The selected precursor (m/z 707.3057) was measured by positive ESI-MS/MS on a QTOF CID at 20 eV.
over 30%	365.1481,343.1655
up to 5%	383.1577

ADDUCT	[2M+Na]+
FORMULA	C19H22N2O4
PRECURSOR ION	C38H44N4NaO8+
